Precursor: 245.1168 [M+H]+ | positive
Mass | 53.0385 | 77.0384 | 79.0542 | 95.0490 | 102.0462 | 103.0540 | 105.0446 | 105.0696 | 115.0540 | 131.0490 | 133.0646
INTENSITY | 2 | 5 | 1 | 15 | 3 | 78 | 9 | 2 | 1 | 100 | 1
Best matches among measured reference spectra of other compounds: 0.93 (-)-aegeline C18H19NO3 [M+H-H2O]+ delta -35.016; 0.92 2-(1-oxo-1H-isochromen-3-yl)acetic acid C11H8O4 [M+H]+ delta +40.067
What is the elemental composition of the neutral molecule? C15H16O3
Major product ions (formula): 131.0490 C9H7O+; 103.0540 C8H7+; 102.0462 C8H6+; 77.0384 C6H5+
Molecule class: Coumarins and derivatives
Biosynthesis-based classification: Shikimates and Phenylpropanoids; Coumarins; Simple coumarins
Best-matching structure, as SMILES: C(C)(C)=CCc1c(OC)ccc2ccc(=O)oc12
Which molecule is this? Osthole
MS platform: Orbitrap ID-X
CE: 60% (normalized)
